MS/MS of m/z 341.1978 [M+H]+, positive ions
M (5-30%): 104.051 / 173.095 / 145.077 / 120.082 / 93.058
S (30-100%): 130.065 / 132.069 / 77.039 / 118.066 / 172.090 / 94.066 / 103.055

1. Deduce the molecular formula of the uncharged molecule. C19H24N4O2
2. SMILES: Cc1c(C2CC2)nn(-c2ccccc2)c1NC(=O)NCC1(CO)CC1
3. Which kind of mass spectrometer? Bruker timsTOF Pro 2
4. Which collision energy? 60 eV
5. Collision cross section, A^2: 186.2
